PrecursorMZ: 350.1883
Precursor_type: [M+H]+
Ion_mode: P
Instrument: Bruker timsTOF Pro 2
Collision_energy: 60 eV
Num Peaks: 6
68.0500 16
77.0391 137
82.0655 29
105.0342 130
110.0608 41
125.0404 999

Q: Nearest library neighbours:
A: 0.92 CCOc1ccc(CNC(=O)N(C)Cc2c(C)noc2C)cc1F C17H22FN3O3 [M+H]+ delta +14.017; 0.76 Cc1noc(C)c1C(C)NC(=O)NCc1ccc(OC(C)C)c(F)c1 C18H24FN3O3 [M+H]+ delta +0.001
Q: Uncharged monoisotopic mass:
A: 349.1802
Q: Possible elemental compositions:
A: C18H24FN3O3 (+2.4 ppm), C14H23N9S (+3.8 ppm), C18H27N3O2S (-3.9 ppm), C13H25ClFN7O (+4.9 ppm), C15H26ClF2N5 (-9.9 ppm); 39 CHNOPSFCl formulas within 10 ppm
Q: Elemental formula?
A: C18H24FN3O3
Q: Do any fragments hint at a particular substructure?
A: 77.0391 = phenyl
Q: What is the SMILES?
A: Cc1noc(C)c1CN(C)C(=O)NCc1ccc(OC(C)C)c(F)c1
